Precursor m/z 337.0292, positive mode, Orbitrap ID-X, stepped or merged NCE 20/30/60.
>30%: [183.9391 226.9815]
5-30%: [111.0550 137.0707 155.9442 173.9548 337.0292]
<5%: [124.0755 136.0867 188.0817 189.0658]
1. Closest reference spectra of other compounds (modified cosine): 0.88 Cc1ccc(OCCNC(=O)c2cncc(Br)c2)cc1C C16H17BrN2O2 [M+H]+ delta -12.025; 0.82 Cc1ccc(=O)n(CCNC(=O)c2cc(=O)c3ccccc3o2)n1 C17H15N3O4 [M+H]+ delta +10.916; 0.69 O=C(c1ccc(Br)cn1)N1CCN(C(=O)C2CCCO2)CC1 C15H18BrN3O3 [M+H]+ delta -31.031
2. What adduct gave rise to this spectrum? [M+H]+
3. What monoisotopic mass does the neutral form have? 336.0222
4. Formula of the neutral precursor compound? C13H13BrN4O2
5. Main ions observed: 226.9815 C8H8BrN2O+, 183.9391 C6H3BrNO+, 155.9442 C5H3BrN+, 137.0707 C7H9N2O+, 111.0550 C5H7N2O+
6. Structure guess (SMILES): Cc1ccc(=O)n(CCNC(=O)c2cncc(Br)c2)n1
